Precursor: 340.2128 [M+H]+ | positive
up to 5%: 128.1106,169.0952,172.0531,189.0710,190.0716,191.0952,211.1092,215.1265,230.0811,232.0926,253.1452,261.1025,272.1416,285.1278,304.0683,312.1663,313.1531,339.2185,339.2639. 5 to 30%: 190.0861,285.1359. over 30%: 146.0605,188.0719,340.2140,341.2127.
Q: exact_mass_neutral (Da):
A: 339.2059
Q: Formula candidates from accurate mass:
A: C19H25N5O (-1.1 ppm), C11H27ClFN9 (-2.0 ppm), C13H30ClN5O3 (+5.3 ppm), C17H30N3O2P (-6.0 ppm), C11H26FN7O4 (+7.3 ppm); 20 CHNOPSFCl formulas within 10 ppm
Q: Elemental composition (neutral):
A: C19H25N5O
Q: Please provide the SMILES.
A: COCCN1CCC(Nc2nc(-c3cccnc3)nc3c2CCC3)C1
Q: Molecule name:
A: 1-(2-methoxyethyl)-N-[2-(pyridin-3-yl)-5H,6H,7H-cyclopenta[d]pyrimidin-4-yl]pyrrolidin-3-amine
Q: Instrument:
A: Bruker timsTOF Pro 2
Q: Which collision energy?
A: 20 eV
Q: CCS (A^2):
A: 178.3
